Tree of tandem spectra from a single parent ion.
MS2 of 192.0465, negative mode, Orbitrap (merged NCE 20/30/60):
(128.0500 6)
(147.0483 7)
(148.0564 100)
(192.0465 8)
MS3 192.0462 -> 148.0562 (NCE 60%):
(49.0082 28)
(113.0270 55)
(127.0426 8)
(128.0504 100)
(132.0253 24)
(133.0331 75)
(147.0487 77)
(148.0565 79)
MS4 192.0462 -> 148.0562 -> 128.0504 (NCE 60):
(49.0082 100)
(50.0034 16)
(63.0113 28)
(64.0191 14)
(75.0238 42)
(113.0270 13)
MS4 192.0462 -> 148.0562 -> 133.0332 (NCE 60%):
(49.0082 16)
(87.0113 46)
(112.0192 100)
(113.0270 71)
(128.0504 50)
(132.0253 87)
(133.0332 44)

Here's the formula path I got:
C10H7FNO2- -(CO2)-> C9H7FN- -(FH)-> C9H6N-
C10H7FNO2- -(CO2)-> C9H7FN- -(CH3)-> C8H4FN-
{"adduct": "[M-H]-", "formula": "C10H8FNO2", "smiles": "Cc1cc(F)cc2[nH]c(C(=O)O)cc12"}
